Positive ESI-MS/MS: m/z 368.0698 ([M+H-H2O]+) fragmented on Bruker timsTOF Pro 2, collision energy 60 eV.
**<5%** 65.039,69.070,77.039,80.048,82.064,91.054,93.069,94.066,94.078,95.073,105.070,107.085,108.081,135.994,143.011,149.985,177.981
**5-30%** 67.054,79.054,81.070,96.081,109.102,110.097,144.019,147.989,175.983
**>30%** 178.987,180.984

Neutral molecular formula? C15H19ClF3NO3S
Give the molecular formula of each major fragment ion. 178.987 C7H3ClF3+; 144.019 C7H3F3+; 110.097 C7H12N+; 109.102 C8H13+; 96.081 C6H10N+; 81.070 C6H9+; 79.054 C6H7+; 67.054 C5H7+
Which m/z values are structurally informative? 77.039 = phenyl
Please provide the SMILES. CC(C)C(O)C1(CNS(=O)(=O)c2ccc(Cl)cc2C(F)(F)F)CC1
Which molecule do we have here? 4-chloro-N-{[1-(1-hydroxy-2-methylpropyl)cyclopropyl]methyl}-2-(trifluoromethyl)benzene-1-sulfonamide
